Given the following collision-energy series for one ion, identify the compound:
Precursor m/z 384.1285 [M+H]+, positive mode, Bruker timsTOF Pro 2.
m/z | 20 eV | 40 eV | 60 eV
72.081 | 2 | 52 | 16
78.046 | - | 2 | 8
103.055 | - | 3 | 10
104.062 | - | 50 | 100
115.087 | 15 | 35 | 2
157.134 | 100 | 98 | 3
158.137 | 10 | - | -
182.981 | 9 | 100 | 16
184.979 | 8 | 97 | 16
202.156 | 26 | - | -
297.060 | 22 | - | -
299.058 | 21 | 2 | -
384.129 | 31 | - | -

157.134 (C8H17N2O+) rules the low-energy spectrum, and 104.062 (C8H8+) rules the high-energy one.
FRAGMENTS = 297.060 C13H18BrN2O+, 202.156 C9H20N3O2+, 182.981 C8H8Br+, 157.134 C8H17N2O+, 115.087 C5H11N2O+, 104.062 C8H8+, 103.055 C8H7+, 72.081 C4H10N+
FORMULA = C17H26BrN3O2
SMILES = CCN(CC(=O)NC(C)C)CC(=O)NC(C)c1ccc(Br)cc1
